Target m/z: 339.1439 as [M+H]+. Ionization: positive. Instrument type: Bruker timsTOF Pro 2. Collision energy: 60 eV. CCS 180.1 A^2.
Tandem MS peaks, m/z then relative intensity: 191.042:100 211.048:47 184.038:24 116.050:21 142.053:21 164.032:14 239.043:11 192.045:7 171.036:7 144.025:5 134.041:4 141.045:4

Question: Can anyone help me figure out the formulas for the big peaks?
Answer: 239.043 C11H6F3N2O+, 211.048 C10H6F3N2+, 141.045 C9H5N2+
Question: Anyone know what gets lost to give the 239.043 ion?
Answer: C5H12N2
Question: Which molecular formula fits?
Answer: C16H17F3N4O
Question: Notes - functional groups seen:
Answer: amide; primary amine; benzene ring; piperidine; pyrazole; trifluoromethyl
Question: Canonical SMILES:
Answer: NC1CCCN(C(=O)c2cccc(-n3nccc3C(F)(F)F)c2)C1
